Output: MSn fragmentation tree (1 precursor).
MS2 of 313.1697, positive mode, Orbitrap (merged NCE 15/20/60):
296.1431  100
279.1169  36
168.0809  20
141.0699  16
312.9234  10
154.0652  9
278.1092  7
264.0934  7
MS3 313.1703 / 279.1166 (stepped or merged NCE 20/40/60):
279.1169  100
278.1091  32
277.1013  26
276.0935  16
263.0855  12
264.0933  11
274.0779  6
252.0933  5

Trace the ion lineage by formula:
C22H21N2+, minus H6N2 gives C22H15+
ADDUCT	[M+H]+
FORMULA	C22H20N2
SMILES	NC(c1cccc2ccccc12)C(N)c1cccc2ccccc12
